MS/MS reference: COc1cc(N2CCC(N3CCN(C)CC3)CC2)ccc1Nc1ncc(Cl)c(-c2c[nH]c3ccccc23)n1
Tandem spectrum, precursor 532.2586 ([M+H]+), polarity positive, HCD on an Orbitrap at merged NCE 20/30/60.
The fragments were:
#mass/charge	RA (%)	ion
55.0541	7	C4H7+
160.0758	5	C10H10NO+
173.0834	7
188.1073	12	C12H14NO+
245.0592	6	C12H10ClN4+
346.0865	16	C19H13ClN5+
372.1011	6	C21H15ClN5+
388.0975	6	C21H15ClN5O+
400.1332	23	C23H19ClN5+
417.1364	7	C23H20ClN5O+
432.1589	100	C24H23ClN5O+
532.2582	31	C29H35ClN7O+
